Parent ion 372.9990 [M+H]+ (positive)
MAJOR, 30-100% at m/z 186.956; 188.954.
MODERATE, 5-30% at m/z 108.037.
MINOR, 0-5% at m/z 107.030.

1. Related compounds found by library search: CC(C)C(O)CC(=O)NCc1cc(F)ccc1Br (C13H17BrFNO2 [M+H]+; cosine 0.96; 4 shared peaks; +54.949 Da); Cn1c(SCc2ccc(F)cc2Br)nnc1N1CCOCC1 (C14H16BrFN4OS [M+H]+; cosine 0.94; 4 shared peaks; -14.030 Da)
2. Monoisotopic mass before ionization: 371.9910
3. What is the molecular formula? C17H10BrFN2O2
4. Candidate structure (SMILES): O=c1c2oc3ccccc3c2ncn1Cc1ccc(Br)cc1F
5. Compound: 5-[(4-bromo-2-fluorophenyl)methyl]-8-oxa-3,5-diazatricyclo[7.4.0.0,2,7]trideca-1(9),2(7),3,10,12-pentaen-6-one
6. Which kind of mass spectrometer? Bruker timsTOF Pro 2
7. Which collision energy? 40 eV
8. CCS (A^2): 176.9
